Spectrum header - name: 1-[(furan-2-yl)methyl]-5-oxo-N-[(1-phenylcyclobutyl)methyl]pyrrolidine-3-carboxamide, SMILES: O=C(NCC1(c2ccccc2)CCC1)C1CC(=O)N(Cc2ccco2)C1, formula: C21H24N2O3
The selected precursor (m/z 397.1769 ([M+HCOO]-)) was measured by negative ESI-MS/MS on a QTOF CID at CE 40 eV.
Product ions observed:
82.030 8
186.093 3
214.087 7
242.118 100
323.153 3
351.176 3
